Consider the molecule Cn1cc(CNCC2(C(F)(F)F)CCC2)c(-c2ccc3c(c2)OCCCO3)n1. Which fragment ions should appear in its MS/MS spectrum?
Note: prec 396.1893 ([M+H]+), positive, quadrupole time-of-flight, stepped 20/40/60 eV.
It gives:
strong (>30%): 243.114 [C14H15N2O2+] 396.190 [C20H25F3N3O2+] | medium (5-30%): 134.060 155.063 158.060 169.081 173.073 175.078 185.074 185.108 202.071 | weak (<5%): 132.045 147.043 [C9H7O2+] 147.087 [C7H11F2N+] 157.068 158.086 161.048 169.077 [C11H9N2+] 183.102 201.057
